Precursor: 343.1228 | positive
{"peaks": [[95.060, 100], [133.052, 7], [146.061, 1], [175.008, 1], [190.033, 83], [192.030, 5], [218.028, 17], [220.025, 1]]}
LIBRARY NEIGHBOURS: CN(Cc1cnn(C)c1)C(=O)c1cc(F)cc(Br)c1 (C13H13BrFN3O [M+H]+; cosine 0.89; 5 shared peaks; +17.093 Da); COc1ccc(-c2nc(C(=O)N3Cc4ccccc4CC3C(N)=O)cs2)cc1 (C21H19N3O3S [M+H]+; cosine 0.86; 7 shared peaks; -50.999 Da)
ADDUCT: [M+H]+
CANDIDATE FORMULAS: C17H18N4O2S (+1.4 ppm), C9H22N6O4S2 (+3.3 ppm), C16H22O6S (+5.3 ppm); 78 CHNOPSFCl formulas within 10 ppm
FORMULA: C17H18N4O2S
PRECURSOR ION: C17H19N4O2S+
RDBE: 11
SMILES: O=C(c1cnc(-c2ccc(OC)cc2)s1)N(C)Cc1nccn1C
NAME: 2-(4-methoxyphenyl)-N-methyl-N-[(1-methyl-1H-imidazol-2-yl)methyl]-1,3-thiazole-5-carboxamide
INSTRUMENT: Bruker timsTOF Pro 2
COLLISION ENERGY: 40 eV
CCS: 187.4
